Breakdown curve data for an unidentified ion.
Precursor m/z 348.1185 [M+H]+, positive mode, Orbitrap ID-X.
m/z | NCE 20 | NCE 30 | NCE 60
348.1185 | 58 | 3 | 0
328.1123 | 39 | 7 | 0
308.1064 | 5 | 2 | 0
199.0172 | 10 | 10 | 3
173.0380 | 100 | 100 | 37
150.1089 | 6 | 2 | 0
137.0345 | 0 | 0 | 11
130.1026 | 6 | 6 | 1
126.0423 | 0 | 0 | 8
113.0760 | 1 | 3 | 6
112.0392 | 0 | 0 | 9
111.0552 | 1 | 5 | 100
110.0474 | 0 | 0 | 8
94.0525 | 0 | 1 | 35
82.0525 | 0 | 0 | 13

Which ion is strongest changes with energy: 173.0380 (C6H9N2O2S+) at the low end, 111.0552 (C5H7N2O+) at the high end.
{"fragments": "328.1123 C14H19FN3O3S+; 199.0172 C7H7N2O3S+; 173.0380 C6H9N2O2S+; 111.0552 C5H7N2O+; 94.0525 C5H6N2+; 82.0525 C4H6N2+", "formula": "C14H19F2N3O3S", "smiles": "c1(S(C)(=O)=O)ccnc(NC(=O)NCCC2CCC(F)(F)C2)c1"}
